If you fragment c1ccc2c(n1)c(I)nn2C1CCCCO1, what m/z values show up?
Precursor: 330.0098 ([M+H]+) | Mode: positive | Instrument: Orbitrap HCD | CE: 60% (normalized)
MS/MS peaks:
idx	peak_mz	Intensity	ion
1	57.070	3	C4H9+
2	67.054	4	C5H7+
3	85.064	10	C5H9O+
4	91.041	20
5	92.037	34
6	119.047	100	C6H5N3+
7	245.952	79	C6H5IN3+
